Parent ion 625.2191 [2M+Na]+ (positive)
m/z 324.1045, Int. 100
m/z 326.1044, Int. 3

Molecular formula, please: C14H20FNO3S. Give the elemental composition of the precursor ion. C28H40F2N2NaO6S2+. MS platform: Bruker timsTOF Pro 2. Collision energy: 40 eV. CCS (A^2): 245.6.
